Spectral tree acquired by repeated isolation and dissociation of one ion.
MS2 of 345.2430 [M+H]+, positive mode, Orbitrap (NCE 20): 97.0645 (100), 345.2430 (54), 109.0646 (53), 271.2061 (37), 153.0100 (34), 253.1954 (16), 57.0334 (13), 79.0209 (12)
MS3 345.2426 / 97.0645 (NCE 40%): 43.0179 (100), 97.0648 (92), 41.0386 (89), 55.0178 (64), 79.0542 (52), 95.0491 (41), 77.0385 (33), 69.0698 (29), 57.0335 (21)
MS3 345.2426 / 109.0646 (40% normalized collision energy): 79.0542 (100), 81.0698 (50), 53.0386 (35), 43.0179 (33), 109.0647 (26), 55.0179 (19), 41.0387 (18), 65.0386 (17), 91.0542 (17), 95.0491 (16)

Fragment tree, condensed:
C22H33O3+, minus C16H24O2 gives C6H9O+
C22H33O3+, minus C15H24O2 gives C7H9O+
Neutral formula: C22H32O3
What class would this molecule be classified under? Steroid esters
Candidate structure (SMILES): CCC(=O)OC1CCC2C3CCC4=CC(=O)CCC4(C)C3CCC12C
Molecule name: testosterone propionate
